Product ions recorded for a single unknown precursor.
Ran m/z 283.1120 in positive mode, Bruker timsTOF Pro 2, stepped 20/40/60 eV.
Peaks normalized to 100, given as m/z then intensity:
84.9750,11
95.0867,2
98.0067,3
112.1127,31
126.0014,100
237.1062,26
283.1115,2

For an [M+H]+ ion, the uncharged species has mass 283.1120 - 1.0073 = 282.1047 Da.
31 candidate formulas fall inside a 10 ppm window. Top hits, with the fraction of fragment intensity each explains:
C13H18N2O3S +3.2 ppm, 100%
C11H15FN6S -5.6 ppm, 94%
C7H19N6O2PS +6.9 ppm, 100%
C8H16F2N6OS -9.6 ppm, 100%
Candidate C13H18N2O3S preferred (+3.2 ppm, RDBE 6); candidates such as C7H19N6O2PS achieve the same coverage only with more heteroatom kinds.
Proposed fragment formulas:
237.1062 C12H17N2OS+, loss of formic acid (or H2O + CO) (CH2O2)
126.0014 C5H4NOS+, loss of C8H15NO2
112.1127 C7H14N+, loss of C6H5NO3S
98.0067 C4H4NS+, loss of C9H15NO3
These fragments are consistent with 1-(3-methyl-1,2-thiazole-4-amido)cycloheptane-1-carboxylic acid, C13H18N2O3S (C1(NC(=O)c2csnc2C)(C(=O)O)CCCCCC1).
